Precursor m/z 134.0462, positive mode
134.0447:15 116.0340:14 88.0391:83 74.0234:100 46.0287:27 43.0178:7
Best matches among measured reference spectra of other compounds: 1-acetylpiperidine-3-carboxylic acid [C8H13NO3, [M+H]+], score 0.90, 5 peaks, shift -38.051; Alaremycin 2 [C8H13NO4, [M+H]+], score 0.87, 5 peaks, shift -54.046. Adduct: [M+H-H2O]+. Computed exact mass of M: 151.0494. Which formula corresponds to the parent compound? C5H5N5O. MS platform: Orbitrap ID-X. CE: NCE 15%.
